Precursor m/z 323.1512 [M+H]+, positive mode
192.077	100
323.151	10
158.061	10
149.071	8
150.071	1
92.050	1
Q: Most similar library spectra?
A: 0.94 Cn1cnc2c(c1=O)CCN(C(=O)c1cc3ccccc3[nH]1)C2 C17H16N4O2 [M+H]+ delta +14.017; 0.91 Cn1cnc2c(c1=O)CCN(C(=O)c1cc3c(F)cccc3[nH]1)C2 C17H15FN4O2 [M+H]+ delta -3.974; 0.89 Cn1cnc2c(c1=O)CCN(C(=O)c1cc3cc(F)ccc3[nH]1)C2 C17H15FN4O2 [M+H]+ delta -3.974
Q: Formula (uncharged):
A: C18H18N4O2
Q: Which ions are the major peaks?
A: 192.077 C9H10N3O2+, 158.061 C10H8NO+, 149.071 C8H9N2O+
Q: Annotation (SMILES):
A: Cc1ccc2cc(C(=O)N3CCc4c(ncn(C)c4=O)C3)[nH]c2c1
Q: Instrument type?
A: Bruker timsTOF Pro 2
Q: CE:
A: 20 eV
Q: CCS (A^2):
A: 181.7
